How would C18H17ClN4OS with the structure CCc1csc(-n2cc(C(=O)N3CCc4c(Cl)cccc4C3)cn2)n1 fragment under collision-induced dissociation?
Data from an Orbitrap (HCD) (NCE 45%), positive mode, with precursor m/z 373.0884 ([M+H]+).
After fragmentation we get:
    130.065   136 C9H8N+
    139.032   36
    151.031   97 C9H8Cl+
    154.043   89
    157.043   80
    166.042   72 C9H9ClN+
    168.058   47 C9H11ClN+
    179.027   900
    180.059   39 C8H10N3S+
    194.037   83 C10H9ClNO+
    206.038   999 C9H8N3OS+
    208.054   44 C9H10N3OS+
